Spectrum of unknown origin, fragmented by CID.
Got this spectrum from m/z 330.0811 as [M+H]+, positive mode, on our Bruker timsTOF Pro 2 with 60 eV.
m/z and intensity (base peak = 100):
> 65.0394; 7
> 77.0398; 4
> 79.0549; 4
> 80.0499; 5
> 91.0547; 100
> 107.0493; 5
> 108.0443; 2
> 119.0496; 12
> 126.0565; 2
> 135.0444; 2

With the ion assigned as [M+H]+, the free molecule has mass 330.0811 - 1.0073 = 329.0738.
Elemental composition C14H16FNO5S (+1.5 ppm, RDBE 7), picked from 71 formulas within 10 ppm.
Product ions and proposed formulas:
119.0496 C8H7O+, loss of C6H10FNO4S
107.0493 C7H7O+, loss of C7H10FNO4S
91.0547 C7H7+, loss of C7H10FNO5S; benzyl/tropylium
80.0499 C5H6N+, loss of C9H11FO5S
65.0394 C2H6FO+, loss of C12H11NO4S
Final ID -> c1cc2c(c(S(=O)(=O)N3CCC(C(F)C(=O)O)C3)c1)OCC2 | C14H16FNO5S
